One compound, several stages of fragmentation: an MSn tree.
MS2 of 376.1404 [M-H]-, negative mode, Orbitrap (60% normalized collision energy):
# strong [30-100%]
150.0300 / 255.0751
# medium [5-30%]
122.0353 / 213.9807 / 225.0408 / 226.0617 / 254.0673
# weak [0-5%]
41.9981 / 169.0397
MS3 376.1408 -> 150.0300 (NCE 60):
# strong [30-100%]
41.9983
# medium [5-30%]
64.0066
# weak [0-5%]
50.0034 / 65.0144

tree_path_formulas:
C20H18N5O3- -(C14H14N2O)-> C6H4N3O2-
- Give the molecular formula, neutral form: C20H19N5O3
- Resolved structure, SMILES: COc1ccc(Cn2c(=O)n(C)c(=O)c3c(Nc4ccccc4)[nH]nc32)cc1
